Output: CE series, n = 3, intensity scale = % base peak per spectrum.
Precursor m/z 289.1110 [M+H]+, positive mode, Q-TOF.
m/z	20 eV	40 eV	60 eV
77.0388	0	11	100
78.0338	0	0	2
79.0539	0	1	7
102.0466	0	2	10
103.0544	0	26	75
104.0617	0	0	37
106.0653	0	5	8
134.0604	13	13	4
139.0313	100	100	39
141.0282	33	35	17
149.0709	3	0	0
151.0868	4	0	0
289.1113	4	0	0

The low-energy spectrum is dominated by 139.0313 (C8H8Cl+), the high-energy spectrum by 77.0388 (C6H5+).
1. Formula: C16H17ClN2O
2. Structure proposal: Cc1ccc(CNCc2cccc(C(N)=O)c2)cc1Cl
3. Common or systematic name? 3-({[(3-chloro-4-methylphenyl)methyl]amino}methyl)benzamide
